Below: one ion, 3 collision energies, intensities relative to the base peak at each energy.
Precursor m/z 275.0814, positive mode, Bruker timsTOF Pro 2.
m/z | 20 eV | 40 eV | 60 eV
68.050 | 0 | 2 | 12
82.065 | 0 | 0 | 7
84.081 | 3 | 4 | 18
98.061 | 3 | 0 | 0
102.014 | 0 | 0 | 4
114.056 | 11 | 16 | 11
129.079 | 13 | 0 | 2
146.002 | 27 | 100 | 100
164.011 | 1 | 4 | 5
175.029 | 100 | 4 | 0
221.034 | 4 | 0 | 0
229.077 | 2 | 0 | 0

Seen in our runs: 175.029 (C4H7N4O2S+) tops the low-energy scan, 146.002 (C3H4N3O2S+) tops the high-energy scan.
Adduct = [M+H]+
Fragments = 175.029 C4H7N4O2S+, 146.002 C3H4N3O2S+, 114.056 C5H8NO2+, 84.081 C5H10N+, 68.050 C4H6N+
Formula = C9H14N4O4S
Smiles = Cn1ncc(S(=O)(=O)N(CC(=O)O)CC2CC2)n1
